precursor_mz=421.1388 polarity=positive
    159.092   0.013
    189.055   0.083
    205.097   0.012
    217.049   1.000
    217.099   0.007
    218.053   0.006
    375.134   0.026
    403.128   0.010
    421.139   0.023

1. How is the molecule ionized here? [M+H]+
2. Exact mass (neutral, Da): 420.1321
3. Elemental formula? C23H20N2O6
4. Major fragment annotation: 217.049 C12H9O4+, 189.055 C11H9O3+
5. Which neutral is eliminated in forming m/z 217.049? C11H12N2O2
6. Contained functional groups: carboxylic acid; amide; phenol; benzene ring; indole
7. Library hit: EiM07-20340
8. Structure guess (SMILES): Cc1c(CC(=O)NC(Cc2c[nH]c3ccccc23)C(=O)O)c(=O)oc2cc(O)ccc12
9. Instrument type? Orbitrap ID-X
10. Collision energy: NCE 15
